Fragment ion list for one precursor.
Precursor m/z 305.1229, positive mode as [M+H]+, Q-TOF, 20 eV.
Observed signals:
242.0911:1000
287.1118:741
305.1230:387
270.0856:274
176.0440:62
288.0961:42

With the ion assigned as [M+H]+, the free molecule has mass 305.1229 - 1.0073 = 304.1156.
Mass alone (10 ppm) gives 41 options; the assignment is C12H15F3N4O2, error +3.0 ppm, RDBE 6.
MS2 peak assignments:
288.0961 C12H13F3N3O2+, loss of ammonia (H3N)
287.1118 C12H14F3N4O+, loss of water (H2O)
270.0856 C12H11F3N3O+, loss of H5NO
242.0911 C11H11F3N3+, loss of CH5NO2
176.0440 C6H5F3N3+, loss of C6H11NO2
Interpreted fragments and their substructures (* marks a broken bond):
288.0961 *C(=O)CC1(O)CCCN(c2nccc(C(F)(F)F)n2)C1
287.1118 *C1(CC(N)=O)CCCN(c2nccc(C(F)(F)F)n2)C1
270.0856 *C(=O)CC1(*)CCCN(c2nccc(C(F)(F)F)n2)C1
242.0911 *CC1(*)CCCN(c2nccc(C(F)(F)F)n2)C1
Conclusion: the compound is N1(c2nccc(C(F)(F)F)n2)CCCC(O)(CC(N)=O)C1, formula C12H15F3N4O2.
